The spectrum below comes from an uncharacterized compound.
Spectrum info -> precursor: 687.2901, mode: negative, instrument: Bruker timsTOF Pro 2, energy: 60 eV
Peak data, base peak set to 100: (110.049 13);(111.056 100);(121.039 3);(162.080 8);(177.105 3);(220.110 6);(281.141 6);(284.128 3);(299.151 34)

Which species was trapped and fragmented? [2M-H]-
Chemical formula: C17H20N4O4
Suggested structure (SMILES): c1(C2(NC(=O)c3cccc(C(=O)O)n3)CCCC2)noc(C(C)C)n1
